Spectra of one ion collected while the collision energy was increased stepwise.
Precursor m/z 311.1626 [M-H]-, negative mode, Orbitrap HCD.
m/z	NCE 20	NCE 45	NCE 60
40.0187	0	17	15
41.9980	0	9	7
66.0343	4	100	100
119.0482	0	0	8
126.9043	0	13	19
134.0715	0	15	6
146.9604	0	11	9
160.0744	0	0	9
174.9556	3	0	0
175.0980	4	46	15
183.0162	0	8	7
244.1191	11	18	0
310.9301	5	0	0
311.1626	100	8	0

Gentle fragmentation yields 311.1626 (C16H19N6O-) as the main ion, while stronger fragmentation makes 66.0343 (C4H4N-) the main ion.
{"formula": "C16H20N6O", "smiles": "Cc1nn(C)c(C)c1-c1cc(C(=O)NCCn2cccc2)[nH]n1"}
